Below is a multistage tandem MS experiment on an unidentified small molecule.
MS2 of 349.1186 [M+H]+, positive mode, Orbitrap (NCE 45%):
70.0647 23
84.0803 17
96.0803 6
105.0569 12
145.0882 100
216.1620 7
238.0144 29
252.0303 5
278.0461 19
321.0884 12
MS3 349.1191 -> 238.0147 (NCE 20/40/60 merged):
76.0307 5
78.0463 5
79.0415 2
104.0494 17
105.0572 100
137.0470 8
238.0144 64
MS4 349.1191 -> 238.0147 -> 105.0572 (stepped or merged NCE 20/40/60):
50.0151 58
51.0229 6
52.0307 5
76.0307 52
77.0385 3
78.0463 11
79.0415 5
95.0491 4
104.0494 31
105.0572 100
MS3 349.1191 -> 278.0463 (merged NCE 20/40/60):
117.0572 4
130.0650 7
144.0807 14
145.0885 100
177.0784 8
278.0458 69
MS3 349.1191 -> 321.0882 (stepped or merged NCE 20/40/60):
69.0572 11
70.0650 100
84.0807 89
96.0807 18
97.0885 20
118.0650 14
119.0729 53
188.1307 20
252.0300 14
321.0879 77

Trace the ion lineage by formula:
C15H20F3N2O2S+ -(C7H13N)-> C8H7F3NO2S+ -(CF3O2S)-> C7H7N+
C15H20F3N2O2S+ -(C4H9N)-> C11H11F3NO2S+
C15H20F3N2O2S+ -(C2H4)-> C13H16F3N2O2S+
1. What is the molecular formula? C15H19F3N2O2S
2. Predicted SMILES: O=S(=O)(c1ccc(N2CCC(N3CCCC3)C2)cc1)C(F)(F)F
